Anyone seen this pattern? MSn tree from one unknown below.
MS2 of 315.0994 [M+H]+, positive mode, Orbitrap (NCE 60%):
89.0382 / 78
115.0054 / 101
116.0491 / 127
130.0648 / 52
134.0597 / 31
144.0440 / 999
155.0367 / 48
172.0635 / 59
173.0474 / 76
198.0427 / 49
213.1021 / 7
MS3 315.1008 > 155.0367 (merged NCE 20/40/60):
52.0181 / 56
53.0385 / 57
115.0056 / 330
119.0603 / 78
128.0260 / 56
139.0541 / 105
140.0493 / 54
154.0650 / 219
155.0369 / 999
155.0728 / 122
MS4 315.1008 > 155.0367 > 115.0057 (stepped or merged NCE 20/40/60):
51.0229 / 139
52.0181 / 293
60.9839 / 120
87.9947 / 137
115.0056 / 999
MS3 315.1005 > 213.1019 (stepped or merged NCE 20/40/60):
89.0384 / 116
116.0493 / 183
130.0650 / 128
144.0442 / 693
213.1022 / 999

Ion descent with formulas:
C16H16ClN4O+ -(C9H8N2O)-> C7H8ClN2+ -(C3H4)-> C4H4ClN2+
C16H16ClN4O+ -(C3H3ClN2)-> C13H13N2O+
Deduce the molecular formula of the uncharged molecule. C16H15ClN4O
Structure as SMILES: O=C(c1cc2ccccc2[nH]1)N1CC(Cn2cc(Cl)cn2)C1
